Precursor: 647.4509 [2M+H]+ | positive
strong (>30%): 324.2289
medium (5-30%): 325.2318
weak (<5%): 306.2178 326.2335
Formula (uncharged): C17H29N3O3. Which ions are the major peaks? 324.2289 C17H30N3O3+, 306.2178 C17H28N3O2+. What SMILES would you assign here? Cc1noc(C)c1CCCNC(=O)N1CC(C)(C)OC(C)(C)C1. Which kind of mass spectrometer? Bruker timsTOF Pro 2. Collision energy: 20 eV. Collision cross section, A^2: 254.1.
